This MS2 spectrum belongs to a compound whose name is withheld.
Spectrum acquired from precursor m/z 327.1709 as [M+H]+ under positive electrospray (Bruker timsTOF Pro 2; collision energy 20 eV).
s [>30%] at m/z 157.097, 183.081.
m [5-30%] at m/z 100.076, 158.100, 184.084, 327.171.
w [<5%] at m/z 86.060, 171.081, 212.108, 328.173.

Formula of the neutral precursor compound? C19H22N2O3. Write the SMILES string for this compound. O=C(CN1CCc2cc(-c3ccccc3)oc2C1)N1CCOCC1.
